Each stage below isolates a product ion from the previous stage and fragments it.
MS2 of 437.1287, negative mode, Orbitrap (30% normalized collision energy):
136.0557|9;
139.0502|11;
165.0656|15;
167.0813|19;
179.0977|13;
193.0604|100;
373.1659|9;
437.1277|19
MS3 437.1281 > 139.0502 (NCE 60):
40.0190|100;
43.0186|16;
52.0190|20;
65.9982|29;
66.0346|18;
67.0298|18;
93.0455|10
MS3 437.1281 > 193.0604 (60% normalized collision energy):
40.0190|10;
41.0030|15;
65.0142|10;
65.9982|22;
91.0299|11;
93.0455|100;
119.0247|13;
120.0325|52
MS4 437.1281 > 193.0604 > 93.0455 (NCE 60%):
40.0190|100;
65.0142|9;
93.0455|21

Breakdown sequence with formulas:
C19H22FN4O5S- -(C13H15FN2O3S)-> C6H7N2O2-
C19H22FN4O5S- -(C10H13FN2O2S)-> C9H9N2O3- -(C4H4O3)-> C5H5N2-
{"adduct": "[M-H]-", "formula": "C19H23FN4O5S", "smiles": "CCOC(=O)C1=CN(CC(=O)N2CCN(c3ccc(F)cc3)CC2)S(=O)(=O)N=C1C"}
